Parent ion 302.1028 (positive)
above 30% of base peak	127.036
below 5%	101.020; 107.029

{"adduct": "[M+H]+", "formula": "C14H17F2NO2S", "precursor_ion": "C14H18F2NO2S+", "fragments": "127.036 C7H5F2+; 107.029 C7H4F+", "smiles": "CC1(C)CS(=O)CCN1C(=O)Cc1c(F)cccc1F", "instrument": "Bruker timsTOF Pro 2", "collision_energy": "60 eV", "ccs": "163.4"}
